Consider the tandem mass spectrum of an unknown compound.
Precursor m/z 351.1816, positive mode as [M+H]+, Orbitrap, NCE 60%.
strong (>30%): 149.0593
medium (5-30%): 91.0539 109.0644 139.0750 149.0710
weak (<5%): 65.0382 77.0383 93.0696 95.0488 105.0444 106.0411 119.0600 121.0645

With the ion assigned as [M+H]+, the free molecule has mass 351.1816 - 1.0073 = 350.1743.
The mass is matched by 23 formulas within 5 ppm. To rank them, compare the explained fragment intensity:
C20H22N4O2 +0.1 ppm, 100%
C11H24FN8O2P -0.2 ppm, 100%
C10H20F2N10O2 +1.3 ppm, 100%
C17H23FN4O3 -3.1 ppm, 100%
C18H27N2O3P -4.6 ppm, 100%
Result: C20H22N4O2 (+0.1 ppm, RDBE 12). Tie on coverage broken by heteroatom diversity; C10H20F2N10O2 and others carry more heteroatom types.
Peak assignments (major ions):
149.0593 C9H9O2+, loss of C11H14N4
121.0645 C8H9O+, loss of C12H14N4O
109.0644 C7H9O+, loss of C13H14N4O
91.0539 C7H7+, loss of C13H16N4O2
77.0383 C6H5+, loss of C14H18N4O2; phenyl
Record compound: 1-(3-METHOXY-4-METHYLBENZOYL)-3-{3-METHYL-3H-IMIDAZO[4,5-B]PYRIDIN-2-YL}PYRROLIDINE [C20H22N4O2] C1(c2nc3cccnc3n2C)CCN(C(=O)c2ccc(C)c(OC)c2)C1
